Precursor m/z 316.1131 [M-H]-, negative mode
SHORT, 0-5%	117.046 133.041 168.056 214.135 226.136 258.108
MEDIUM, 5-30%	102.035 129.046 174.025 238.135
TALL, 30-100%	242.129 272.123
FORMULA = C16H19N3O2S
FRAGMENTS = 272.123 C15H18N3S-; 258.108 C14H16N3S-; 214.135 C13H16N3-; 174.025 C9H6N2S-; 168.056 C10H6N3-; 129.046 C8H5N2-
SMILES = CC1CCN(c2nc3ccccc3nc2SCC(=O)O)CC1
INSTRUMENT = Bruker timsTOF Pro 2
COLLISION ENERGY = stepped 20/40/60 eV
CCS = 195.9
